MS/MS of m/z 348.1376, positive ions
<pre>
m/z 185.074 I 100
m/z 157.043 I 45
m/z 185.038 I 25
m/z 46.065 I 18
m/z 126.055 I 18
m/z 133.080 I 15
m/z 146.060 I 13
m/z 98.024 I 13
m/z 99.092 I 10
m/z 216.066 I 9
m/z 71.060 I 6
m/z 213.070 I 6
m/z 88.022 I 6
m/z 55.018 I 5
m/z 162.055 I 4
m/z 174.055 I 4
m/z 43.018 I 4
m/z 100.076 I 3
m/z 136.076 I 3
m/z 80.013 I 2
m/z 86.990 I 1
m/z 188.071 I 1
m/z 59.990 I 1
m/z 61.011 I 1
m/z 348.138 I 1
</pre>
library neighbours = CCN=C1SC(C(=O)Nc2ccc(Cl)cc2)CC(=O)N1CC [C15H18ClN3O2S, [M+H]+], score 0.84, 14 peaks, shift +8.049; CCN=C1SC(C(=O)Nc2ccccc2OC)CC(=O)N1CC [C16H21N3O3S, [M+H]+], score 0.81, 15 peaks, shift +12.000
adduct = [M+H]+
formula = C17H21N3O3S
smiles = CCN=C1SC(CC(=O)Nc2ccc(C(C)=O)cc2)C(=O)N1CC
instrument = Orbitrap ID-X
collision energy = 45% (normalized)
